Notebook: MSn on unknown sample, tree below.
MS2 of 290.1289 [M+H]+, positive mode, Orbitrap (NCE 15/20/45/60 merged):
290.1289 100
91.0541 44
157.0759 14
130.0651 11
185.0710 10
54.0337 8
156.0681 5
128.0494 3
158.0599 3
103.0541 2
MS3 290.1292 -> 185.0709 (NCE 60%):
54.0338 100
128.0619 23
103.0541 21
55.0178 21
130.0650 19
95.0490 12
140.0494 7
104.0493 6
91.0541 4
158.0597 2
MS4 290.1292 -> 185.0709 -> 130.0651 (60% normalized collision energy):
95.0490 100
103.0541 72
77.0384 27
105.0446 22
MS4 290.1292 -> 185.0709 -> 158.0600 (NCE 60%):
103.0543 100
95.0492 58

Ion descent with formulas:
C18H16N3O+ -(C7H7N)-> C11H9N2O+ -(C2HNO)-> C9H8N+
C18H16N3O+ -(C7H7N)-> C11H9N2O+ -(CHN)-> C10H8NO+
Question: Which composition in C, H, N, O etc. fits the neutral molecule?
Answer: C18H15N3O
Question: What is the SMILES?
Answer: O=C(NCc1ccccc1)c1cnnc(-c2ccccc2)c1
